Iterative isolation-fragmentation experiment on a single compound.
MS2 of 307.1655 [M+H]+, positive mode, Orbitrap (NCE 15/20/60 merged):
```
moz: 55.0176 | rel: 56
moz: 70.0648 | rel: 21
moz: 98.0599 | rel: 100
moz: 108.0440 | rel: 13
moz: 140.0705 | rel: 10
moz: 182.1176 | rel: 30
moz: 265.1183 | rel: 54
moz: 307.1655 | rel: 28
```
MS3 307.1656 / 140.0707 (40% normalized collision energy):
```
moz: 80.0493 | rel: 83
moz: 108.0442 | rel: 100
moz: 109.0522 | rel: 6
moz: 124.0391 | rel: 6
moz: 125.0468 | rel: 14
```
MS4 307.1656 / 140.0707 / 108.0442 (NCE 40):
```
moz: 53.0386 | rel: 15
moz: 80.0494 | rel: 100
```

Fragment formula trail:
C16H23N2O4+, minus C9H13NO2 gives C7H10NO2+, minus CH4O gives C6H6NO+
1. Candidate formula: C16H22N2O4
2. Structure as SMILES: c1(NC(=O)C2CCCC(=O)N2)ccc(OC(C)C)c(OC)c1
